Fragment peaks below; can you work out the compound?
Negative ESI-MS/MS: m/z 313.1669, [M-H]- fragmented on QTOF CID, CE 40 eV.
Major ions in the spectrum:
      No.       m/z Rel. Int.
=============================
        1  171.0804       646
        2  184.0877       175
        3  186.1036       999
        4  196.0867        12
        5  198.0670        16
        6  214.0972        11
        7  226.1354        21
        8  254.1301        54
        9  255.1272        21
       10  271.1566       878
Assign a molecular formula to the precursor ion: C17H21N4O2-. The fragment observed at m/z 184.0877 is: C11H10N3-. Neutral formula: C17H22N4O2. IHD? 9. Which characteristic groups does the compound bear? amide, benzene ring, pyrazole. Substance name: 2-acetamido-2-methyl-N-[1-methyl-3-(2-methylphenyl)-1H-pyrazol-5-yl]propanamide. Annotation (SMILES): CC(=O)NC(C)(C)C(=O)Nc1cc(-c2ccccc2C)nn1C.
